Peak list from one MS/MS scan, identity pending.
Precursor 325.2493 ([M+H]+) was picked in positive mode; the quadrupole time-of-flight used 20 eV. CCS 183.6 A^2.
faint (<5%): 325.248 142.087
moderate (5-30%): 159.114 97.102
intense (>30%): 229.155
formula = C18H32N2O3
smiles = CC(C)C(=O)NC1CCN(C(=O)COC2CCCCC2C)CC1
